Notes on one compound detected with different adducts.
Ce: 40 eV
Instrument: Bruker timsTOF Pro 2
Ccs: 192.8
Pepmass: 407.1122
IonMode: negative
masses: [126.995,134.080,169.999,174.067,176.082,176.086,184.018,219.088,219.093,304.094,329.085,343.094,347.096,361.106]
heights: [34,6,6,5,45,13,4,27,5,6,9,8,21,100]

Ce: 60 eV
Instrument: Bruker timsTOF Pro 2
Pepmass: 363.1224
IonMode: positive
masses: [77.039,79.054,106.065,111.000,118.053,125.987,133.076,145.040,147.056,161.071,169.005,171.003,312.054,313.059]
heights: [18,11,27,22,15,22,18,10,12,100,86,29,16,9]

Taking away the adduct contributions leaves 362.1140 from 407.1122 as [M+HCOO]-, 362.1151 from 363.1224 as [M+H]+.
- Assigned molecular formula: C17H19ClN4O3
- MS2 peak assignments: from the [M+HCOO]- precursor, 361.106 C17H18ClN4O3-; 343.094 C17H16ClN4O2-; 219.088 C10H11N4O2-; 176.082 C9H10N3O-; 126.995 C6H4ClO-
- Identify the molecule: 5-{[(4-chloro-2-methoxyphenyl)formamido]methyl}-4H,5H,6H,7H-pyrazolo[1,5-a]pyridine-3-carboxamide
- Report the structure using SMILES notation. C1Cn2ncc(C(N)=O)c2CC1CNC(=O)c1ccc(Cl)cc1OC
